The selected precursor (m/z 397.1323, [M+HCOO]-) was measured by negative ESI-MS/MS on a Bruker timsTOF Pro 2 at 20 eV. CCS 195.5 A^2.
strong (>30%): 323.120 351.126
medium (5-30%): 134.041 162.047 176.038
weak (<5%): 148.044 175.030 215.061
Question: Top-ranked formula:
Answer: C19H17FN4O2
Question: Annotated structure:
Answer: C1(NC(=O)c2cn(-c3ccc(F)cc3)nn2)CCOc2c(C)cccc21
